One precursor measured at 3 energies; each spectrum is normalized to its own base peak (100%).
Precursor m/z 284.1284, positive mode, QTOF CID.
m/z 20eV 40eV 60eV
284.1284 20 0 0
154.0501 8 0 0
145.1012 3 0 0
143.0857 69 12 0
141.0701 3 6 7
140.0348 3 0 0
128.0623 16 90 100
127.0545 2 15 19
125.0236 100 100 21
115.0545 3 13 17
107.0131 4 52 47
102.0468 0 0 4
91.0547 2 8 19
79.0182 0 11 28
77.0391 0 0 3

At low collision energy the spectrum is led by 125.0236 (C6H5O3+); at high energy, 128.0623 (C10H8+) takes over.
Q: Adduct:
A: [M+H]+
Q: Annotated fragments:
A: 143.0857 C11H11+; 128.0623 C10H8+; 127.0545 C10H7+; 125.0236 C6H5O3+; 115.0545 C9H7+; 107.0131 C6H3O2+; 91.0547 C7H7+; 79.0182 C5H3O+
Q: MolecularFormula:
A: C17H17NO3
Q: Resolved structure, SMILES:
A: O=C(O)c1coc(CN2CC3CC2(c2ccccc2)C3)c1
Q: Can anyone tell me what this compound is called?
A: 5-({1-phenyl-2-azabicyclo[2.1.1]hexan-2-yl}methyl)furan-3-carboxylic acid
